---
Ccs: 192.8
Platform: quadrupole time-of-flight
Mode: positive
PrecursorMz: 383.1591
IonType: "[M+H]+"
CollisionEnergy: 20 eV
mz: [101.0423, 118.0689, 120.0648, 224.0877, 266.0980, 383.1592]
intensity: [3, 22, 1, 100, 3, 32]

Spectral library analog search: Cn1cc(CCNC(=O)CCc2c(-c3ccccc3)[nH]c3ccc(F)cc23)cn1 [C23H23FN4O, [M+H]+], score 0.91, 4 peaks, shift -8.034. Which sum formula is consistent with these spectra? C22H23FN2OS. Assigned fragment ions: 224.0877 C15H11FN+; 118.0689 C5H12NS+. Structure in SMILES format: O=C(CCc1c(-c2ccccc2)[nH]c2ccc(F)cc12)NC1CCSCC1.
